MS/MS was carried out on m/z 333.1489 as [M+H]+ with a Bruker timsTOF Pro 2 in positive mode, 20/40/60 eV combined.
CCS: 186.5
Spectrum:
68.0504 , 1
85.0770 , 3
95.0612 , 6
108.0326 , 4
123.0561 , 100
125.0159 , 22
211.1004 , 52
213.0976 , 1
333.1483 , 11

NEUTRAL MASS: 332.1404
PRECURSOR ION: C17H22ClN4O+
FRAGMENTS: 211.1004 C11H16ClN2+, 125.0159 C7H6Cl+, 123.0561 C6H7N2O+, 95.0612 C5H7N2+
DIAGNOSTIC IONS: 125.0159 = chlorobenzyl
FORMULA: C17H21ClN4O
SMILES: CCc1[nH]ncc1C(=O)N1CCN(Cc2cccc(Cl)c2)CC1
